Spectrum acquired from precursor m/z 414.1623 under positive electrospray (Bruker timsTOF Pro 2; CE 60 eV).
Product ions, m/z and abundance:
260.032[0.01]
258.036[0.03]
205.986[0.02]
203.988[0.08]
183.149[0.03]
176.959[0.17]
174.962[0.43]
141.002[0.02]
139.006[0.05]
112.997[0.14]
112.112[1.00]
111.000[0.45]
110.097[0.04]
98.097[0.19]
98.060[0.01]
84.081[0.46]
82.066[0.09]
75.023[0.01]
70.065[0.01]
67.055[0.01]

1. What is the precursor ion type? [M+H]+
2. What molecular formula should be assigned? C19H28ClN3O3S
3. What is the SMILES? CCN1CCCC1CNC(=O)C1CCN(S(=O)(=O)c2ccc(Cl)cc2)CC1
4. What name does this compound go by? 1-(4-chlorobenzenesulfonyl)-N-[(1-ethylpyrrolidin-2-yl)methyl]piperidine-4-carboxamide
